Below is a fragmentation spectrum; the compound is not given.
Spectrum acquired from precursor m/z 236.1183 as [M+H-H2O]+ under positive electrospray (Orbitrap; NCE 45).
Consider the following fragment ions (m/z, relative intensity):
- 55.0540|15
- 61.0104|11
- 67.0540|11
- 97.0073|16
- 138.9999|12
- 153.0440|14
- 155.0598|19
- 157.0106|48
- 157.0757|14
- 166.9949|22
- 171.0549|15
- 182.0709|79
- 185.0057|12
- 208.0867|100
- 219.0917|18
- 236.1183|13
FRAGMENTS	219.0917 C15H11N2+, 208.0867 C13H10N3+, 182.0709 C11H8N3+, 155.0598 C10H7N2+, 55.0540 C4H7+
FORMULA	C15H15N3O
SMILES	N#Cc1cc2ccccc2nc1N1CCC(O)CC1
